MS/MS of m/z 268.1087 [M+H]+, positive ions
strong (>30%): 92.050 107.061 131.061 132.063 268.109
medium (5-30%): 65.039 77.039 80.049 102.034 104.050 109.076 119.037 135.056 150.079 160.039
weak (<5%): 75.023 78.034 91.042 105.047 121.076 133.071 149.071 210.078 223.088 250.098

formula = C15H13N3O2
fragments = 131.061 C8H7N2+, 107.061 C6H7N2+, 92.050 C6H6N+
smiles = N#Cc1ccccc1OCC(=O)NCc1ccccn1
instrument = Bruker timsTOF Pro 2
collision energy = 20/40/60 eV combined
ccs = 155.6
